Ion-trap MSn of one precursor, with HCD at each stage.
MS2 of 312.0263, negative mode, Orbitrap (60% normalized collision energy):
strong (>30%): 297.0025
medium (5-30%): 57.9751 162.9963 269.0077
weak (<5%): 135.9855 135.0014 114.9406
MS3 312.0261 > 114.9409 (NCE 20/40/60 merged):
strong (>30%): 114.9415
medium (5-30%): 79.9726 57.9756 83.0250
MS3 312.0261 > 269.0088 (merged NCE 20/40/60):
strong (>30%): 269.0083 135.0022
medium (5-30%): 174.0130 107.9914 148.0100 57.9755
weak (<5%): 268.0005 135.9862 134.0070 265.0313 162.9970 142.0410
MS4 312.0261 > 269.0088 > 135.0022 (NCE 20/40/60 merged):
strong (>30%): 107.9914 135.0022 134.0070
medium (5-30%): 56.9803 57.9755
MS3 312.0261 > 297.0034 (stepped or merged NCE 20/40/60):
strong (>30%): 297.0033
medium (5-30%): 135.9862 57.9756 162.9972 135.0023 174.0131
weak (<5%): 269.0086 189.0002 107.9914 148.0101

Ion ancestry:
C15H10N3OS2- -(CH3)-> C14H7N3OS2-
1. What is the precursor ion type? [M-H]-
2. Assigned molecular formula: C15H11N3OS2
3. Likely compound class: Benzothiazoles
4. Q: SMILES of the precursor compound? COc1ccc2nc(Nc3nc4ccccc4s3)sc2c1
